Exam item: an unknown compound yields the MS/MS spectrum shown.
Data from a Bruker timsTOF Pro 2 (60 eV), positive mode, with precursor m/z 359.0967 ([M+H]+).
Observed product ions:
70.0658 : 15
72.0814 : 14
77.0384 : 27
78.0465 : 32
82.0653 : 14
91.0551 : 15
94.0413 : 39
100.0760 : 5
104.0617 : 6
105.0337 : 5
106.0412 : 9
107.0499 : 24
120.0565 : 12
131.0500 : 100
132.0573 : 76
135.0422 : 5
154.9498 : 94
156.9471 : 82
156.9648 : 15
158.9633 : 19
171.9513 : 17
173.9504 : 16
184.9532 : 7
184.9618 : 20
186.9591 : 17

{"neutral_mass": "358.0892", "precursor_ion": "C15H24BrN2O3+", "fragments": "154.9498 C6H4Br+, 132.0573 C9H8O+, 131.0500 C9H7O+", "diagnostic_ions": "77.0384 = phenyl", "formula": "C15H23BrN2O3", "rdbe": "5", "groups": "amide; alcohol; tertiary amine; benzene ring; aryl bromide", "smiles": "CC(C)NC(=O)CN(C)CC(O)COc1cccc(Br)c1"}
